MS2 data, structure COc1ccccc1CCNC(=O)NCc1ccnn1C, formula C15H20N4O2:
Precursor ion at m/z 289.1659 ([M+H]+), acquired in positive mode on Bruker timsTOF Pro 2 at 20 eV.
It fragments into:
83.0606 40
95.0606 26
112.0872 6
135.0809 100
138.0666 18
152.1074 26
178.0870 7
289.1665 51
Collision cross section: 169.2
